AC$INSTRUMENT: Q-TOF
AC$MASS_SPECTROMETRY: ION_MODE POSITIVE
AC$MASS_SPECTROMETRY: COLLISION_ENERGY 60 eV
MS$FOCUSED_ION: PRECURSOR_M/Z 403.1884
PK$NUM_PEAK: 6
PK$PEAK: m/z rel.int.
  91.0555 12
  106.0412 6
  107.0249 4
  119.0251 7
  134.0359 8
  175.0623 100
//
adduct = [M+H]+
neutral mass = 402.1804
diagnostic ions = 91.0555 = benzyl/tropylium
formula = C22H22N6O2
smiles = Cc1nc2ccc(NC(=O)C3CCOC3c3cnn(Cc4ccccc4)c3)cn2n1
